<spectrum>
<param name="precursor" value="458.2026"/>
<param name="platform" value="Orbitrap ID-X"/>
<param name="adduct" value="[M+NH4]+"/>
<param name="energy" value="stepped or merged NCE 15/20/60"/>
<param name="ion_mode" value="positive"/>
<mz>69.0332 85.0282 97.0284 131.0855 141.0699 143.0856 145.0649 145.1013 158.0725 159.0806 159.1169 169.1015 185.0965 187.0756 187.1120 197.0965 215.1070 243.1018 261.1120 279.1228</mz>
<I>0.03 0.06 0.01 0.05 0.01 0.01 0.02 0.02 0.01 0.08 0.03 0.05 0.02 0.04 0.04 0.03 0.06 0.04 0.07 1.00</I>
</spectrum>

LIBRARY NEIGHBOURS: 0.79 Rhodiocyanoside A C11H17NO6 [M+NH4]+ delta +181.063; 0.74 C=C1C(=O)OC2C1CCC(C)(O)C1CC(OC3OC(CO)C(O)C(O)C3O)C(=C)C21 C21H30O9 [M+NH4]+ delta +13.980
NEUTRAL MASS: 440.1682
FORMULA: C21H28O10
FRAGMENTS: 279.1228 C15H19O5+, 261.1120 C15H17O4+, 159.0806 C11H11O+
CLASS: Organooxygen compounds / Carbohydrates and carbohydrate conjugates
NP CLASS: Terpenoids; Sesquiterpenoids; Guaiane sesquiterpenoids
SMILES: CC1=C2C(=O)C=C(COC3OC(CO)C(O)C(O)C3O)C2C2OC(=O)C(C)C2C(O)C1
NAME: Cichorioside B
REPORTED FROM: Cichorium intybus, Cichorium endivia, Mulgedium pulchellum, Lactuca tatarica, among others
